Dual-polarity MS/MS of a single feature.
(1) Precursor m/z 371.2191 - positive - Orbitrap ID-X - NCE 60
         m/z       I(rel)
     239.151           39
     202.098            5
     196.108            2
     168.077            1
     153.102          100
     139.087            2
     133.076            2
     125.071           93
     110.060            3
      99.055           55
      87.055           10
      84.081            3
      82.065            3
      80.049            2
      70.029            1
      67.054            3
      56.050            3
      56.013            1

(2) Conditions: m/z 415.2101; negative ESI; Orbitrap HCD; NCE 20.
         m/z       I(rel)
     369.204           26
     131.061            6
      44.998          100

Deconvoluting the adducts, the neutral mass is 370.2118 from 371.2191 as [M+H]+; 370.2119 from 415.2101 as [M+HCOO]-.
1. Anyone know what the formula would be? C19H26N6O2
2. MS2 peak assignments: from the [M+H]+ precursor, 239.151 C11H19N4O2+, 153.102 C8H13N2O+, 125.071 C6H9N2O+, 99.055 C4H7N2O+, 87.055 C3H7N2O+
3. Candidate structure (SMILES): C(CNC(=O)N1CCC(N2CCNC2=O)CC1)n1c(C)nc2ccccc21
